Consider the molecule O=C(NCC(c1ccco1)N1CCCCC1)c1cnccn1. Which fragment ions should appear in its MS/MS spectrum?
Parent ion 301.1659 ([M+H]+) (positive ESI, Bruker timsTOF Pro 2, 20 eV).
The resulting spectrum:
M/Z          rel_int      Ion
81.033       81           C5H5O+
86.096       233          C5H12N+
188.082      43           C10H10N3O+
198.066      124          C11H8N3O+
216.077      999          C11H10N3O2+
301.167      111          C16H21N4O2+
CCS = 168.8
